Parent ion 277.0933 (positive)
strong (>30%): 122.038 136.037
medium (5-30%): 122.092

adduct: [M+H]+
formula: C12H12N4O4
precursor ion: C12H13N4O4+
fragments: 136.037 C7H6NO2+
rdbe: 9
smiles: O=C(O)Cn1cc(NC(=O)c2cc(C3CC3)on2)cn1
instrument: Bruker timsTOF Pro 2
collision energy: 60 eV
ccs: 169.7
